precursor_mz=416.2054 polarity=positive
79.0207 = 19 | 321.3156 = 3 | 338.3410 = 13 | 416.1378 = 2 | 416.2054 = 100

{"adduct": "[M+Na]+", "candidate_formulas": "C22H35NOS2 (+0.4 ppm), C22H27N5O2 (-0.8 ppm), C15H32FN7S2 (+4.4 ppm), C16H32ClN5O4 (+4.8 ppm); 24 CHNOPSFCl formulas within 5 ppm", "formula": "C22H27N5O2", "instrument": "Orbitrap ID-X", "collision_energy": "20% (normalized)"}
